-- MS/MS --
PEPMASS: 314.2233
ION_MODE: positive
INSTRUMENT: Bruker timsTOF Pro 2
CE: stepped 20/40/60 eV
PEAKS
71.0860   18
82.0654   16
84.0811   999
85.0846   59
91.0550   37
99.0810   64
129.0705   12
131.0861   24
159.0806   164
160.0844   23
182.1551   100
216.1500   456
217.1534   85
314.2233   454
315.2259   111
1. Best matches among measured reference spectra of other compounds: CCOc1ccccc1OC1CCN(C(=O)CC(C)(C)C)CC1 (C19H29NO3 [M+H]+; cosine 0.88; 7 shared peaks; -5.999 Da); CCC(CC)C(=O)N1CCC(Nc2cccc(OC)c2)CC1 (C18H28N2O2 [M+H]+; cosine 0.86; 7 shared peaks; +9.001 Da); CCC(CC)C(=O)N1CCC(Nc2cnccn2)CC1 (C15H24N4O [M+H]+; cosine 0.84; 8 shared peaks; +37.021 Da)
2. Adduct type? [M+H]+
3. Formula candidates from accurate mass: C19H27N3O (+2.0 ppm), C9H28FN9S (-3.9 ppm), C13H29F2N3O3 (-5.3 ppm); 11 CHNOPSFCl formulas within 10 ppm
4. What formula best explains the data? C19H27N3O
5. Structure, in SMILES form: CC(C)(C)CC(=O)N1CCC(Nc2ccc(CC#N)cc2)CC1
